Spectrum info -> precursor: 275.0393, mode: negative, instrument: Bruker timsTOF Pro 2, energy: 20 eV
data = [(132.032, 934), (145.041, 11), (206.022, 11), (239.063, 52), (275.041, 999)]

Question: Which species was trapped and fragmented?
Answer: [M-H]-
Question: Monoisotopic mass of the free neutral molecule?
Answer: 276.0466
Question: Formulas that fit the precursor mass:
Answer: C14H10ClFN2O (0.0 ppm), C7H18ClN2O3PS (+0.5 ppm), C15H8N4S (-1.4 ppm), C9H7F3N4O3 (-1.6 ppm); 46 CHNOPSFCl formulas within 10 ppm
Question: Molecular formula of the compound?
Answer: C14H10ClFN2O
Question: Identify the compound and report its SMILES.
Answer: Cc1ccn(Cc2ccc(F)cc2Cl)c(=O)c1C#N
